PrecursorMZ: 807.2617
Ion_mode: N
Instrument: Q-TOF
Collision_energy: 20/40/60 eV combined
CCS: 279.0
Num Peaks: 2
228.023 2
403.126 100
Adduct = [2M-H]-
Formula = C21H19F3N2O3
Precursor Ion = C42H37F6N4O6-
